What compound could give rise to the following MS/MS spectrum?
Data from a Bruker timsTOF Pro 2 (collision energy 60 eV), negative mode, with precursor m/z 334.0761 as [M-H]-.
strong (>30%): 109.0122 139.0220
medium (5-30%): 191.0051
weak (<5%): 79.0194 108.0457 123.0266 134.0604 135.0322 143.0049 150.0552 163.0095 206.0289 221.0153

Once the [M-H]- adduct is accounted for, M = 334.0761 + 1.0073 = 335.0834 Da.
formula_candidates=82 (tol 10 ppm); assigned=C16H17NO5S; error=+1.9 ppm; rdbe=9
Given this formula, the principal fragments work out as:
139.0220 C7H7OS-, loss of C9H9NO4
109.0122 C6H5S-, loss of C10H11NO5
Fragment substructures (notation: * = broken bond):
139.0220 *c1cc2c(s1)CCOC2
Output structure Cc1oc(CN(C)C(=O)c2cc3c(s2)CCOC3)cc1C(=O)O, formula C16H17NO5S.
